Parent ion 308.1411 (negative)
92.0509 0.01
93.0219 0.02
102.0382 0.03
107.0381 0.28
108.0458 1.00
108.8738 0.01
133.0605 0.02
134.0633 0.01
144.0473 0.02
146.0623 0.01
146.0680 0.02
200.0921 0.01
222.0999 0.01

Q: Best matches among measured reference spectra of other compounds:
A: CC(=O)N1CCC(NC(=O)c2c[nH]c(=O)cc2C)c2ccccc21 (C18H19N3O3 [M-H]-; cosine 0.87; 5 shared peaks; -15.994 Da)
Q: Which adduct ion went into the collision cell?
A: [M-H]-
Q: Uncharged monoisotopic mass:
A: 309.1477
Q: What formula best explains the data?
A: C18H19N3O2
Q: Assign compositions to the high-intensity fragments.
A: 108.0458 C6H6NO-, 107.0381 C6H5NO-
Q: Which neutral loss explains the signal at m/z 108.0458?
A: C12H12N2O
Q: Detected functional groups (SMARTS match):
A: amide, nitrile, benzene ring, pyridine
Q: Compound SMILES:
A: Cc1ccc(OCc2cccc(C(=O)NCC(C)C#N)c2)cn1
Q: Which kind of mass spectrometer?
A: Bruker timsTOF Pro 2
Q: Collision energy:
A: 60 eV
Q: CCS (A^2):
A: 185.8
